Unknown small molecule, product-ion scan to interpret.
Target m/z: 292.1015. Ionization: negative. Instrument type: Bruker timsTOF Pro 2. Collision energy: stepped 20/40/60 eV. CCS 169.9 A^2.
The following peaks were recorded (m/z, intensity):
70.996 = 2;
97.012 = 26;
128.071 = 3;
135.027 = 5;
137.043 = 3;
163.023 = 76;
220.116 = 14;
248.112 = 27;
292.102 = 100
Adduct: [M-H]-
Report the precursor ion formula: C15H18NO3S-
Note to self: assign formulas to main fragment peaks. 248.112 C14H18NOS-; 163.023 C9H7OS-; 97.012 C5H5S-
Anyone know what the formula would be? C15H19NO3S
How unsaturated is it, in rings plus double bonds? 7
Best-matching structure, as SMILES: Cc1ccsc1C1CC1C(=O)N1CCCCC1C(=O)O
